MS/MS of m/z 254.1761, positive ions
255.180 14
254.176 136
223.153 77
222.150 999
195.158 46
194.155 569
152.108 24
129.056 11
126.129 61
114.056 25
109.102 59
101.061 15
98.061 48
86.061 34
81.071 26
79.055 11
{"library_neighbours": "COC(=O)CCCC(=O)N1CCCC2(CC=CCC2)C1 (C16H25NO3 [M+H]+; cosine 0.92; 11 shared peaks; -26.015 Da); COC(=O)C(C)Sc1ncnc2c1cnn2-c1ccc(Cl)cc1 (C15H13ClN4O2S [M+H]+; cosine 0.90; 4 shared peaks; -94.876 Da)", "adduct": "[M+H]+", "formula": "C14H23NO3", "fragments": "222.150 C13H20NO2+; 194.155 C12H20NO+; 126.129 C8H16N+; 109.102 C8H13+; 98.061 C5H8NO+; 86.061 C4H8NO+", "neutral_losses": "CH4O (methanol) to 222.150", "smiles": "COC(=O)CCCC(=O)N1CCC2(CCCC2)C1", "instrument": "Bruker timsTOF Pro 2", "collision_energy": "stepped 20/40/60 eV"}
